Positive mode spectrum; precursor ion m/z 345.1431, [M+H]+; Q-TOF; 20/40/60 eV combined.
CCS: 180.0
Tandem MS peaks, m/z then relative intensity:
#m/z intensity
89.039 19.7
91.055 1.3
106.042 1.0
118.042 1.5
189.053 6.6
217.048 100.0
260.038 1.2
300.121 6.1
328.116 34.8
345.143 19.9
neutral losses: H3N (ammonia) to 328.116
formula: C16H19F3N2O3
smiles: C(N)(=O)C1CCCN(C(=O)c2ccc(COCC(F)(F)F)cc2)C1
name: 1-{4-[(2,2,2-trifluoroethoxy)methyl]benzoyl}piperidine-3-carboxamide
